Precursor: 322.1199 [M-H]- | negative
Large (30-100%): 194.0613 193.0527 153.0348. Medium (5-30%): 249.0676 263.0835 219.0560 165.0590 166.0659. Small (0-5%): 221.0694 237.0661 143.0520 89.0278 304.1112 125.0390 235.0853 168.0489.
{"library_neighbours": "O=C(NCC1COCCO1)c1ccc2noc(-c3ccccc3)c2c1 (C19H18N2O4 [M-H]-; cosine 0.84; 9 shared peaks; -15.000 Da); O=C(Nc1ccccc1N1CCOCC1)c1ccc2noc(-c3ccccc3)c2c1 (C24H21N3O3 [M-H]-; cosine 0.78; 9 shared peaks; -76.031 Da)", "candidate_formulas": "C18H17N3O3 (+0.6 ppm), C13H20F3N3OS (-2.3 ppm), C15H21ClF3NO (+2.5 ppm), C10H21N5O5S (+2.6 ppm), C10H18FN5O6 (+9.5 ppm); 43 CHNOPSFCl formulas within 10 ppm", "formula": "C18H17N3O3", "precursor_ion": "C18H16N3O3-", "rdbe": "12", "smiles": "NC(=O)CCCNC(=O)c1ccc2noc(-c3ccccc3)c2c1", "instrument": "Bruker timsTOF Pro 2", "collision_energy": "40 eV", "ccs": "186.8"}
